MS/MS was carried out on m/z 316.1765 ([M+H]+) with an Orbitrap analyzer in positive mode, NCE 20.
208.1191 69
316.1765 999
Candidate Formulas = C12H26FNO7 (-0.3 ppm), C16H21N5O2 (-1.0 ppm), C13H25ClF3N3 (+1.0 ppm), C8H23ClFN9O (-1.9 ppm); 12 CHNOPSFCl formulas within 5 ppm
Formula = C16H21N5O2
Smiles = COc1ccc(Cc2c(N)nc(N3CCOCC3)nc2N)cc1
